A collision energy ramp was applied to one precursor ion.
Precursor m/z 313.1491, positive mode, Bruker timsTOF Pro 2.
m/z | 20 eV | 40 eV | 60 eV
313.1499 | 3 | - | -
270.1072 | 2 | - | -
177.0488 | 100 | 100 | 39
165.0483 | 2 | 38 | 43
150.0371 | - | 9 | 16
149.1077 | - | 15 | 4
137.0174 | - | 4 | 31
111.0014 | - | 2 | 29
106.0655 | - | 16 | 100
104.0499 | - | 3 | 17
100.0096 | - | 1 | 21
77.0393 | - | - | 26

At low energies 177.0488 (C9H9N2S+) dominates the spectrum; 106.0655 (C7H8N+) does so at high energies.
Fragmented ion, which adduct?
[M+H]+
What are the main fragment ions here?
177.0488 C9H9N2S+; 165.0483 C8H9N2S+; 149.1077 C9H13N2+; 137.0174 C6H5N2S+; 106.0655 C7H8N+; 104.0499 C7H6N+; 77.0393 C6H5+
Formula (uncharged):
C17H20N4S
Structure, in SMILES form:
CN(CCc1ccncc1)Cc1c(C2CC2)nc2sccn12
